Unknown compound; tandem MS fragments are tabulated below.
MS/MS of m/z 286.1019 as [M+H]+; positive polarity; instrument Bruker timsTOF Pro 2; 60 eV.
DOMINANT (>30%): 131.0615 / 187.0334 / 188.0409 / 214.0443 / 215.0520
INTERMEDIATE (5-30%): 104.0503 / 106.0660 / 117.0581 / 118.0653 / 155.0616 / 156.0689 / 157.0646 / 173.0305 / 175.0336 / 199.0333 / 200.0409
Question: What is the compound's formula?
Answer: C15H15N3OS
Question: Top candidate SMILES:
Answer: n1c(-c2ccc(NC(=O)C(C)C)cc2)cn2ccsc12
